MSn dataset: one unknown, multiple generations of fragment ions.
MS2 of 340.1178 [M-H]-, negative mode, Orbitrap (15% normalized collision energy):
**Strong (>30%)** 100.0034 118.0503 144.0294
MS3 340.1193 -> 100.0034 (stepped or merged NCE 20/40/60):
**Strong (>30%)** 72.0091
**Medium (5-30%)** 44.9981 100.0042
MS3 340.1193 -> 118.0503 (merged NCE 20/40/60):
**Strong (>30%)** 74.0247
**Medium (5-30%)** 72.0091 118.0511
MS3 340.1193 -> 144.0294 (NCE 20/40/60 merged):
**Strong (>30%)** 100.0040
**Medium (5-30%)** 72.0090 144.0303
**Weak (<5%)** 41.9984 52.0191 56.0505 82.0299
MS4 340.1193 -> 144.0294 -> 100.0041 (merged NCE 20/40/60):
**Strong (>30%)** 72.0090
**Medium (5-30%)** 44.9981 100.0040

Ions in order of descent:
C19H18NO5- -(C16H16O2)-> C3H2NO3-
C19H18NO5- -(C15H10O2)-> C4H8NO3-
C19H18NO5- -(C14H12O)-> C5H6NO4- -(C2H4O)-> C3H2NO3-
{"formula": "C19H19NO5", "class": "Benzenoids > Fluorenes", "name": "Fmoc-D-allo-Thr-OH", "smiles": "c12ccccc1C(COC(=O)NC(C(=O)O)C(C)O)c1ccccc1-2"}
